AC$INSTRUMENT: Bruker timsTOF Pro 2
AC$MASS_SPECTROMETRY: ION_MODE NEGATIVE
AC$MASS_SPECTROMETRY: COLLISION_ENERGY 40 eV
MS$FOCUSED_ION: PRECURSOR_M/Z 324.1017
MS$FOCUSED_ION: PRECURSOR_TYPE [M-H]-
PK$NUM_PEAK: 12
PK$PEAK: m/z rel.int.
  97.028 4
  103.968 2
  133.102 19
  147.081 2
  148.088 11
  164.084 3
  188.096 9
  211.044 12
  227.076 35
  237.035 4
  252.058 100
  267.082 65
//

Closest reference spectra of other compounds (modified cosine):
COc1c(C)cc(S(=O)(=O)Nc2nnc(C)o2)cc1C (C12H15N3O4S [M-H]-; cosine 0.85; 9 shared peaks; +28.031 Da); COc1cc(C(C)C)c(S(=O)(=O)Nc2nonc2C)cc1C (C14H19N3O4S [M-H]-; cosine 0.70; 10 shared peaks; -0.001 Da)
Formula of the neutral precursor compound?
C14H19N3O4S
Functional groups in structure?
methoxy; sulfonamide; benzene ring
Structure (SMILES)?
COc1cc(C(C)C)c(S(=O)(=O)Nc2nnc(C)o2)cc1C
